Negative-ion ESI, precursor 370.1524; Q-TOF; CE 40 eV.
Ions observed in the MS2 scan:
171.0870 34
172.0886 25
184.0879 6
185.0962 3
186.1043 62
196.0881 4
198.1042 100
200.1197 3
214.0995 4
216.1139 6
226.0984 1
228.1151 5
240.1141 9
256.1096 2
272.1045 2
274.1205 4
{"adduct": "[M-H]-", "formula": "C18H21N5O4", "smiles": "Cc1noc(COCC(=O)Nc2cc(-c3ccccc3C)nn2CCO)n1"}
